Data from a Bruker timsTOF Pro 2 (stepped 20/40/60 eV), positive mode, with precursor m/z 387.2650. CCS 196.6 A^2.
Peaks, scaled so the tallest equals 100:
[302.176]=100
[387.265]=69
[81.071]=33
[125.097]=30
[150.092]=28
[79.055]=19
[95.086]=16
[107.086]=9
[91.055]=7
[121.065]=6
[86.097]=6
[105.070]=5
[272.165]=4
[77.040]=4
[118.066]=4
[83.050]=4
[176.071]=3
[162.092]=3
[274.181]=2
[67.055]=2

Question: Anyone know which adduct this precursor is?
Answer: [M+H]+
Question: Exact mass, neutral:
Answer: 386.2569
Question: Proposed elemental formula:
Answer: C23H34N2O3
Question: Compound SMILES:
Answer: COc1ccccc1C(CNC(=O)C1(C2CC2)CCOCC1)N1CCCCC1
